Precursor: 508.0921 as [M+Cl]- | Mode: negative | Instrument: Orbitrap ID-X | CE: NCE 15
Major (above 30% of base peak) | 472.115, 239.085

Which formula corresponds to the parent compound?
C20H22F3N3O5S
Parent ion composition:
C20H22ClF3N3O5S-
Peak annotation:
472.115 C20H21F3N3O5S-
Functional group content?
ester, amide, sulfonamide, benzene ring, pyrrolidine, trifluoromethyl
Top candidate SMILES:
CCOC(=O)c1cc(S(=O)(=O)N2CCCC2C(=O)Nc2cccc(C(F)(F)F)c2)cn1C
Best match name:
ETHYL 1-METHYL-4-[(2-{[3-(TRIFLUOROMETHYL)PHENYL]CARBAMOYL}PYRROLIDIN-1-YL)SULFONYL]-1H-PYRROLE-2-CARBOXYLATE
